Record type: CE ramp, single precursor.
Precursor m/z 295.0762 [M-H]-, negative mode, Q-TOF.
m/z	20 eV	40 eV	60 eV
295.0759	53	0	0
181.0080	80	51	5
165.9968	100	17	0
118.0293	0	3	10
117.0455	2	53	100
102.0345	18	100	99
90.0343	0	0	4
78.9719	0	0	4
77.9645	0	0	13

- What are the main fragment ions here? 181.0080 C7H5N2O2S-; 165.9968 C7H4NO2S-; 102.0345 C7H4N-; 77.9645 NO2S-
- So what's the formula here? C13H16N2O4S
- Inferred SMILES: CC(C)CC(NS(=O)(=O)c1cccc(C#N)c1)C(=O)O
